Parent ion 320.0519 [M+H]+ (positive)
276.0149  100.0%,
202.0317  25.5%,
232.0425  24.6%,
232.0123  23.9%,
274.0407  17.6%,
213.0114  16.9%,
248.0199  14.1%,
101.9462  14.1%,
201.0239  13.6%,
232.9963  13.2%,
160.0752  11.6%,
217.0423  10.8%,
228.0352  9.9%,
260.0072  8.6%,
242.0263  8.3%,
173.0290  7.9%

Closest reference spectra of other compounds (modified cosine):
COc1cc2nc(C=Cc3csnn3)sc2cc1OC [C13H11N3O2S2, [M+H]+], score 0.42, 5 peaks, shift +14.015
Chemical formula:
C14H13N3O2S2
Determine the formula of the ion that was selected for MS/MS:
C14H14N3O2S2+
Write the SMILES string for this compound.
c1(-c2cccc(OC)c2)cc2nc(SC)n(N)c(=O)c2s1
Instrument:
Orbitrap ID-X
Energy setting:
60% (normalized)
